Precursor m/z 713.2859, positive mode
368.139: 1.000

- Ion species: [2M+Na]+
- Monoisotopic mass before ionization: 345.1489
- Which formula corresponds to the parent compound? C18H20FN3O3
- Instrument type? Bruker timsTOF Pro 2
- Which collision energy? 40 eV
- CCS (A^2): 248.0
